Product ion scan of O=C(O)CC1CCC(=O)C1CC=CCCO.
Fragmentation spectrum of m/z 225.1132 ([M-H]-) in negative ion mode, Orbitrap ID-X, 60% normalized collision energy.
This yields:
strong (>30%): 59.013
medium (5-30%): 41.003
weak (<5%): 81.034 95.050 97.066
